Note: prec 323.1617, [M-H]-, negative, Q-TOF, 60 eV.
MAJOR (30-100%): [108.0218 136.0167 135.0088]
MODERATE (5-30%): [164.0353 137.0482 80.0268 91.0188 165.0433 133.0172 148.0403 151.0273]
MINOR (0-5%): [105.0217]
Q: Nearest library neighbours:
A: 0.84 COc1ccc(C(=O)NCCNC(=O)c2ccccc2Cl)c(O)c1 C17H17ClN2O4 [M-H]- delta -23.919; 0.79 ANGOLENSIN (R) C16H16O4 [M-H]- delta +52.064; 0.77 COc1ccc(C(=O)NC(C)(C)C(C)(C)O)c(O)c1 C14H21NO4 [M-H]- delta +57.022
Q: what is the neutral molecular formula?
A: C16H24N2O5
Q: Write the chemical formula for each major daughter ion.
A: 164.0353 C8H6NO3-; 137.0482 C7H7NO2-; 136.0167 C7H4O3-; 135.0088 C7H3O3-; 108.0218 C6H4O2-
Q: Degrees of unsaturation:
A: 6
Q: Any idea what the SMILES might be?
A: c1cc(C(=O)NCC(C)(O)CN2CCOCC2)c(O)cc1OC
